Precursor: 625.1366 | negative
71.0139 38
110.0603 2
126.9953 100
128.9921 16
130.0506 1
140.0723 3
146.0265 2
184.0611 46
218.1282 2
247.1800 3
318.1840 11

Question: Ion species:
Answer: [2M-H]-
Question: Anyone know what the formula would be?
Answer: C14H16ClNO5
Question: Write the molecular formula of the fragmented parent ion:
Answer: C28H31Cl2N2O10-
Question: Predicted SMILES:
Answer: O=C(O)C1COCCN1C(=O)CCOc1ccc(Cl)cc1
Question: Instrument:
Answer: Bruker timsTOF Pro 2
Question: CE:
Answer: 60 eV
Question: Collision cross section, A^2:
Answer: 236.7
